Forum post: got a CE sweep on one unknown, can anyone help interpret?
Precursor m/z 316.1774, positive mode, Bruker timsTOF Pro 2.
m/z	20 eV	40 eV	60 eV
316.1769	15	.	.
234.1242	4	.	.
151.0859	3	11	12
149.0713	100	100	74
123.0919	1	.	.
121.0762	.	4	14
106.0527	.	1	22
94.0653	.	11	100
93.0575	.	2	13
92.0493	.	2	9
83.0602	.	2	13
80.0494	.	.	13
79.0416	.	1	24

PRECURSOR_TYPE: [M+H]+. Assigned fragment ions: 151.0859 C8H11N2O+, 149.0713 C8H9N2O+, 121.0762 C7H9N2+, 106.0527 C6H6N2+, 93.0575 C6H7N+, 83.0602 C4H7N2+, 80.0494 C5H6N+, 79.0416 C5H5N+. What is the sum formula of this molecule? C16H21N5O2. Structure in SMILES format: CN(C)c1ccc(C(=O)NC2CCOC2c2ccnn2C)cn1. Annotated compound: 6-(dimethylamino)-N-[(2S,3S)-2-(1-methyl-1H-pyrazol-5-yl)oxolan-3-yl]pyridine-3-carboxamide.
